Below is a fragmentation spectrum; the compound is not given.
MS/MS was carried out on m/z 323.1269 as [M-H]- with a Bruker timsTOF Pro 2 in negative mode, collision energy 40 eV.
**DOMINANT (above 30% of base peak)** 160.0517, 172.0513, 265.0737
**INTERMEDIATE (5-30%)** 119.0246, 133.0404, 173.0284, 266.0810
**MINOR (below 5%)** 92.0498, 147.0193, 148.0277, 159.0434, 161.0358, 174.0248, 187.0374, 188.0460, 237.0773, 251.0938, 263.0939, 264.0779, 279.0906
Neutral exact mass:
324.1335
Parent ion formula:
C16H15N6O2-
Write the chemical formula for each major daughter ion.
172.0513 C9H6N3O-; 160.0517 C8H6N3O-; 133.0404 C7H5N2O-; 119.0246 C6H3N2O-; 92.0498 C6H6N-
Identify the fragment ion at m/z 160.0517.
C8H6N3O-
MolecularFormula:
C16H16N6O2
Structure, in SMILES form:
COc1ccc(NC(=O)c2ccc(C)nc2)cc1-n1nnnc1C
